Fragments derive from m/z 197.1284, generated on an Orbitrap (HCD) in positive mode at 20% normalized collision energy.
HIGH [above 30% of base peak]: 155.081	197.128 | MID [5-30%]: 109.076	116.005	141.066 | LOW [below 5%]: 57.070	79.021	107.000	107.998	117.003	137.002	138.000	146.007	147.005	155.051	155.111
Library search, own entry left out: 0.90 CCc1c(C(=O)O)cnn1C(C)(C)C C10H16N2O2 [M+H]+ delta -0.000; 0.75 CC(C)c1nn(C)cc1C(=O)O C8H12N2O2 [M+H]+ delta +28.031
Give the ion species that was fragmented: [M+H]+
Formulas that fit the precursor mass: C10H16N2O2 (-0.3 ppm), C5H17ClN6 (+4.1 ppm)
Neutral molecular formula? C10H16N2O2
List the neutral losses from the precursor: C3H6 (propene) to 155.081
Q: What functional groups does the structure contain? carboxylic acid; pyrazole
SMILES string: Cc1nn(C(C)C)c(C)c1CC(=O)O
